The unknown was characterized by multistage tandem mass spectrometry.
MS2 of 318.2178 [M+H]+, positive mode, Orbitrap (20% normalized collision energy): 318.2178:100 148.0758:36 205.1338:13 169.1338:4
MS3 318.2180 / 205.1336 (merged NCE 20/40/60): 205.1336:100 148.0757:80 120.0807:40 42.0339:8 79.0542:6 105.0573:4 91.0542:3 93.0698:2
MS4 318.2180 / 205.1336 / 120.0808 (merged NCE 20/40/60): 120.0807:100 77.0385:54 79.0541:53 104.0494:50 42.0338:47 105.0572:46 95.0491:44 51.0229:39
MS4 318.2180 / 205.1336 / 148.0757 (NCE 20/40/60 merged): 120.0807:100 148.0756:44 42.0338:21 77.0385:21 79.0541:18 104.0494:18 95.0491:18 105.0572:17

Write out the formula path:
C18H28N3O2+, minus C6H11NO gives C12H17N2O+, minus C4H7NO gives C8H10N+
C18H28N3O2+, minus C6H11NO gives C12H17N2O+, minus C3H7N gives C9H10NO+
What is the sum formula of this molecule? C18H27N3O2. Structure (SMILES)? CN(C)c1cccc(C(=O)N2CCCN(C3CCOC3)CC2)c1.
